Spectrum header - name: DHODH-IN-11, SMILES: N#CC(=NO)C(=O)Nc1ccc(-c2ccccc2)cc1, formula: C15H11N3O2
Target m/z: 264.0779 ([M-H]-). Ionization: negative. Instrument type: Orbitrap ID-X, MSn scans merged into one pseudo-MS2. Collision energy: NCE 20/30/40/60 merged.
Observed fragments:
+++ (>30%): 41.9981 [CNO-] 168.0816 [C12H10N-]
++ (5-30%): 92.0504 [C6H6N-] 194.0605 [C13H8NO-] 264.0767 [C15H10N3O2-]
+ (<5%): 141.0708
